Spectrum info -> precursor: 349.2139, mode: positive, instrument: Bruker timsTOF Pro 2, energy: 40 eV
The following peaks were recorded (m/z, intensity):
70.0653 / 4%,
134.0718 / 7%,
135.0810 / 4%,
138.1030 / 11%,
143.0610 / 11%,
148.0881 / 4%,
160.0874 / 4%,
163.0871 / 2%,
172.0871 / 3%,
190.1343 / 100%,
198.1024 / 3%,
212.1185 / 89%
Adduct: [M+H]+
Formula: C20H24N6
Smiles: Cc1cccc2ncnc(N3CCCC3c3nnc4n3CCCCC4)c12
Name: 5-methyl-4-(2-{5H,6H,7H,8H,9H-[1,2,4]triazolo[4,3-a]azepin-3-yl}pyrrolidin-1-yl)quinazoline
